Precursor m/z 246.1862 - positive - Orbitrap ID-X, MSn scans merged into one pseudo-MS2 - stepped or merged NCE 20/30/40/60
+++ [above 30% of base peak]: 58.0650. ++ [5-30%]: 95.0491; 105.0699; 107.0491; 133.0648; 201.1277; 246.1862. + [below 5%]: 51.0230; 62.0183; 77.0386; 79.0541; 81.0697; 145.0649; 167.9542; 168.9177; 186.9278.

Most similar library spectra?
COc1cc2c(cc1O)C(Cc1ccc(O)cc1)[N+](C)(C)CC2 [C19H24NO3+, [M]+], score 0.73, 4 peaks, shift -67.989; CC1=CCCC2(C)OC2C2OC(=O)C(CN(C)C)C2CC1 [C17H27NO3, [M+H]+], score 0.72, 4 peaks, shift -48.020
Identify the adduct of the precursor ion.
[M+H-H2O]+
Formulas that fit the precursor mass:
C13H26FNO3 (-0.7 ppm), C9H25N7S (+1.0 ppm), C16H25NO2 (+3.6 ppm)
Proposed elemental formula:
C16H25NO2
Annotated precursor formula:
C16H24NO+
Identity:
Desvenlafaxine
Annotation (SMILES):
CN(C)CC(c1ccc(O)cc1)C1(O)CCCCC1
